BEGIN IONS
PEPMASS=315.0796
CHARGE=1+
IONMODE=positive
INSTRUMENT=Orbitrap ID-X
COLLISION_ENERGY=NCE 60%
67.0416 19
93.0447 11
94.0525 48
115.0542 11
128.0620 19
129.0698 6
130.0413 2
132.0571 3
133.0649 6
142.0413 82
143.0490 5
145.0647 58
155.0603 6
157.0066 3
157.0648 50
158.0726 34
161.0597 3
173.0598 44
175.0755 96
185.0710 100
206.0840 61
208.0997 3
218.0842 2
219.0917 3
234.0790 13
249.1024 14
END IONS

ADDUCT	[M+H]+
FORMULA	C16H14N2O3S
SMILES	COc1ccc2cc(S(=O)(=O)Nc3ccccn3)ccc2c1
